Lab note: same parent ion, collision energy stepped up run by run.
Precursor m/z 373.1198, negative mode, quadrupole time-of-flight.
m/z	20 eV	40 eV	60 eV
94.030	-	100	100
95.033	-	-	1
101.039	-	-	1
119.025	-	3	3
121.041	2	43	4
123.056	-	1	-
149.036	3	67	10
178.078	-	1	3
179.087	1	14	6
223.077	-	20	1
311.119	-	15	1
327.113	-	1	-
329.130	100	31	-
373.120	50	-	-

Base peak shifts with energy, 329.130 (C21H17N2O2-) first, then 94.030 (C5H4NO-) at the top of the ramp.
Adduct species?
[M-H]-
Chemical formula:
C22H18N2O4
Suggested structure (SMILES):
c1ccccc1C1Cc2cc(C(=O)NCc3cccc(=O)[nH]3)ccc2C(=O)O1
Exam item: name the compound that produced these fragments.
1-oxo-N-[(6-oxo-1,6-dihydropyridin-2-yl)methyl]-3-phenyl-3,4-dihydro-1H-2-benzopyran-6-carboxamide
